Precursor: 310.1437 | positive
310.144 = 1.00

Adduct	[M+H]+
Formula	C19H19NO3
Instrument	Orbitrap ID-X
Collision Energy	20% (normalized)
